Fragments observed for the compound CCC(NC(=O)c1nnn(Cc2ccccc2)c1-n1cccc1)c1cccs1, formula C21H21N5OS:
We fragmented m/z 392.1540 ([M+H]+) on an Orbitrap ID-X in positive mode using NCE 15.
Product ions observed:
Abundant (>30%) at m/z 125.042 [C7H9S+] / 268.119 [C14H14N5O+].
Less abundant (5-30%) at m/z 91.054 [C7H7+] / 251.093 [C14H11N4O+] / 308.151 [C17H18N5O+].
Low abundance (<5%) at m/z 195.092 / 212.118 / 223.087.
